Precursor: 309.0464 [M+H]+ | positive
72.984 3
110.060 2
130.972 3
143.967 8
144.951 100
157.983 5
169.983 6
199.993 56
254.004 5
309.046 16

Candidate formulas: C8H12ClF3N2O5 (+1.4 ppm), C14H13ClN2O2S (+1.6 ppm), C12H6F6N2O (+2.2 ppm), C18H10FO2P (-3.6 ppm), C12H4N8O3 (-4.9 ppm); 44 CHNOPSFCl formulas within 5 ppm. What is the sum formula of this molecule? C14H13ClN2O2S. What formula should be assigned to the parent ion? C14H14ClN2O2S+. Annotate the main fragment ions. 199.993 C8H7ClNOS+, 144.951 C5H2ClOS+, 143.967 C5H3ClNS+. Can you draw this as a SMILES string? Cc1cc(OC2CN(C(=O)c3ccc(Cl)s3)C2)ccn1. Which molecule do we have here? 4-{[1-(5-chlorothiophene-2-carbonyl)azetidin-3-yl]oxy}-2-methylpyridine. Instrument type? Orbitrap ID-X. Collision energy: NCE 20/30/60 merged.
